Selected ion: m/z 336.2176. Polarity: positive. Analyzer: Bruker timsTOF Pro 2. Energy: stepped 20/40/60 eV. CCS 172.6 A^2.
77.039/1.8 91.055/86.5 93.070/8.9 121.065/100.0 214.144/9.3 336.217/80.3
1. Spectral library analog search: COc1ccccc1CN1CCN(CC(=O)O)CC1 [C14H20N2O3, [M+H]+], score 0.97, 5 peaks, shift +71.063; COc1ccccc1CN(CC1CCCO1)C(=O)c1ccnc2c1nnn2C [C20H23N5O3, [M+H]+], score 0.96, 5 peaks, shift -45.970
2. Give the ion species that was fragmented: [M+H]+
3. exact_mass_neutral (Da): 335.2097
4. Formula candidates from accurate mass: C19H29NO4 (+2.0 ppm), C13H30N5O3P (+5.1 ppm), C16H33NO4S (-8.1 ppm), C17H28F3NO2 (+9.3 ppm), C15H25N7O2 (+10.0 ppm); 17 CHNOPSFCl formulas within 10 ppm
5. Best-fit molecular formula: C19H29NO4
6. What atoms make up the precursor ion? C19H30NO4+
7. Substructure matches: alcohol, methoxy, tertiary amine, benzene ring, morpholine
8. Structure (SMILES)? COc1ccccc1COCC(O)CN1CCOC2CCCCC21
